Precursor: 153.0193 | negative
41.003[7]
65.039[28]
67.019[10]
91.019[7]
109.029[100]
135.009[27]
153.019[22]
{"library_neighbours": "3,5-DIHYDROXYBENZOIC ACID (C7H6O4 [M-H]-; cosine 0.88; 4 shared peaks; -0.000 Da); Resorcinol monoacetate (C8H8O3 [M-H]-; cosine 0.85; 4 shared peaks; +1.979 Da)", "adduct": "[M-H]-", "neutral_mass": "154.0266", "candidate_formulas": "C7H6O4 (-0.2 ppm), C5H8F2OS (+1.2 ppm)", "formula": "C7H6O4", "fragments": "135.009 C7H3O3-, 109.029 C6H5O2-, 65.039 C5H5-", "np_class": "Shikimates and Phenylpropanoids; Phenolic acids (C6-C1); Simple phenolic acids", "name": "2,6-DIHYDROXYBENZOIC ACID", "smiles": "O=C(O)c1c(O)cccc1O", "reported_from": "Olea europaea", "instrument": "Orbitrap ID-X", "collision_energy": "30% (normalized)"}
